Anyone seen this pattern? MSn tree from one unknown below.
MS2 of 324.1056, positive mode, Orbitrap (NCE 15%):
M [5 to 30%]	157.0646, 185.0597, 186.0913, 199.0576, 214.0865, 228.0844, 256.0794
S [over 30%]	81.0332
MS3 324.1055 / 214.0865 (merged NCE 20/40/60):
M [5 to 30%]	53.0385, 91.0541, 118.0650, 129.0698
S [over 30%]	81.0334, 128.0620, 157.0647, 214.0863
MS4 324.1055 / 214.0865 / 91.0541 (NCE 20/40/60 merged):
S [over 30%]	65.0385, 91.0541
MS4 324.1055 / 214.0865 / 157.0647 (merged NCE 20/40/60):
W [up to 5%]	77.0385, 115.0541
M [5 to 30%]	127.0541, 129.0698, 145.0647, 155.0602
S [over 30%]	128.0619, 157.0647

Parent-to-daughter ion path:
C19H18NO2S+, minus C6H6S gives C13H12NO2+, minus C6H5NO2 gives C7H7+
C19H18NO2S+, minus C6H6S gives C13H12NO2+, minus C2H3NO gives C11H9O+
Which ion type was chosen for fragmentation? [M+H]+
Molecular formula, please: C19H17NO2S
Can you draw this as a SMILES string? O=C(NCc1ccco1)C(Sc1ccccc1)c1ccccc1
